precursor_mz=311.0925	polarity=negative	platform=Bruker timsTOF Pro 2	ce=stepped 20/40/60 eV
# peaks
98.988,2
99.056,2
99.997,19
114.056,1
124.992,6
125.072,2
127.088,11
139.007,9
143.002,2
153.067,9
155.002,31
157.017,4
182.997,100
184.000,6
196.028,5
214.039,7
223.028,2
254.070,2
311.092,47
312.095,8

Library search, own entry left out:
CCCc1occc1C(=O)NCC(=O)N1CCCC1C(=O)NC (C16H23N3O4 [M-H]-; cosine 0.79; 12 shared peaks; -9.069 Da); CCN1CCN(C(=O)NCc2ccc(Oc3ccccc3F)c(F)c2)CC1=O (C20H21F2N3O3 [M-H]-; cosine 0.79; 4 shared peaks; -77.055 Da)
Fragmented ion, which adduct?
[M-H]-
Formula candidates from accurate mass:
C14H12F4N4 (-0.1 ppm), C13H17ClN4O3 (+2.8 ppm), C12H22Cl2N2O3 (-3.1 ppm), C19H12N4O (-4.3 ppm), C14H17F5S (+8.5 ppm); 55 CHNOPSFCl formulas within 10 ppm
Which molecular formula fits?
C13H17ClN4O3
For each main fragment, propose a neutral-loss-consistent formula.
182.997 C7H4ClN2O2-; 155.002 C6H4ClN2O-; 153.067 C7H9N2O2-; 127.088 C6H11N2O-; 99.997 C4H3ClN-
What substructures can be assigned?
amide; pyrrolidine; aryl chloride
Proposed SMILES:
c1(C(=O)NCC(=O)N2CCCC2C(=O)NC)cc(Cl)c[nH]1
